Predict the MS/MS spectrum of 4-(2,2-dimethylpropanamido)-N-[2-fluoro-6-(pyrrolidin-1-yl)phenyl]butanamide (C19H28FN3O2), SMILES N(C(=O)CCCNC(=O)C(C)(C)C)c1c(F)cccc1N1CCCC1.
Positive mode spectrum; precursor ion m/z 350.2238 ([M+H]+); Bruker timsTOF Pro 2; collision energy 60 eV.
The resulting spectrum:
69.033, 3 = C4H5O+
86.060, 100 = C4H8NO+
112.056, 3 = C6H7FN+
118.041, 3
137.051, 3 = C7H6FN2+
139.067, 9 = C7H8FN2+
146.035, 7
152.069, 8
179.099, 7 = C10H12FN2+
181.114, 5 = C10H14FN2+
Collision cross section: 180.9
